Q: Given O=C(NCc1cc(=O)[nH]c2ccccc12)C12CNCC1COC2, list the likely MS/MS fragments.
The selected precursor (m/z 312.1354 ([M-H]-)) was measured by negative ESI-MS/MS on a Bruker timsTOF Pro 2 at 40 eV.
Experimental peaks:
```
173.072 (100.0) C10H9N2O-
144.044 (28.1) C9H6NO-
199.051 (17.0) C11H7N2O2-
146.061 (8.9) C9H8NO-
239.082 (8.8) C14H11N2O2-
312.138 (7.2)
254.110 (5.8)
128.050 (5.4) C9H6N-
```
